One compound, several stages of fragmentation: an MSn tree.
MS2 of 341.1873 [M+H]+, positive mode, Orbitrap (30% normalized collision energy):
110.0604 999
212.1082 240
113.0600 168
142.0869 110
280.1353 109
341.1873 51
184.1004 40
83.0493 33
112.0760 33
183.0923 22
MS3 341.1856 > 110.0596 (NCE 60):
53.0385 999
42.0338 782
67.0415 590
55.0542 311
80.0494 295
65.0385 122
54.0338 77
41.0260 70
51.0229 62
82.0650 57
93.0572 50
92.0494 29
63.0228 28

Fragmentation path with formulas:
C20H25N2O3+ -(C14H17NO2)-> C6H8NO+
What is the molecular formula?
C20H24N2O3
Assigned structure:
COCC1(C(=O)Nc2ccc(Oc3ccc(C)cc3)cc2)CCNC1
